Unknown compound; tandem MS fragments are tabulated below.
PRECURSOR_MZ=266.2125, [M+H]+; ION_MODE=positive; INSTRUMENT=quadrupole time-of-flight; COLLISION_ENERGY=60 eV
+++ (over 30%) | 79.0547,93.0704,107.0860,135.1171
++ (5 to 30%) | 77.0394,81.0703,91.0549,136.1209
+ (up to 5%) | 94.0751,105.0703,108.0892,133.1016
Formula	C16H27NO2
Smiles	CCC(COC)NC(=O)C12CC3CC(CC(C3)C1)C2
